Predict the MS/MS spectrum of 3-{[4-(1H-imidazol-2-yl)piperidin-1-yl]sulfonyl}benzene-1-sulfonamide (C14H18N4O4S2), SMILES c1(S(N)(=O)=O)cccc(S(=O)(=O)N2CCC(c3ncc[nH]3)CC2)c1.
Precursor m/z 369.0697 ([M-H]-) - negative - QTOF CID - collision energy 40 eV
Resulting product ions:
**over 30%** 369.070 / 219.975 / 156.013 / 155.004
**5 to 30%** 234.984 / 171.021 / 121.078
CCS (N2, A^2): 181.6
